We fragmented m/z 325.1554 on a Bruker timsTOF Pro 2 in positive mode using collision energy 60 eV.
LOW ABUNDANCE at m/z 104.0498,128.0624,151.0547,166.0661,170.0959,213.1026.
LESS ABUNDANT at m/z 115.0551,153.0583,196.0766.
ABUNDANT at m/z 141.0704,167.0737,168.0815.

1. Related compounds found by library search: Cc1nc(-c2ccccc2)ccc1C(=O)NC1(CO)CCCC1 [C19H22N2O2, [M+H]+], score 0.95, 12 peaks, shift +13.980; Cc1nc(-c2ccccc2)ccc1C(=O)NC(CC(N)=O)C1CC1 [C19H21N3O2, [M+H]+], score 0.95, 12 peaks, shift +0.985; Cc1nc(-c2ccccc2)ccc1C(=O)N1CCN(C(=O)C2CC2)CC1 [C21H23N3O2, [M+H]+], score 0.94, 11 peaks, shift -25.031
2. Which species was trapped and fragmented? [M+H]+
3. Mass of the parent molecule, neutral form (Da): 324.1474
4. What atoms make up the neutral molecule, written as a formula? C19H20N2O3
5. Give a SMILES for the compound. Cc1nc(-c2ccccc2)ccc1C(=O)NC1(CC(=O)O)CCC1
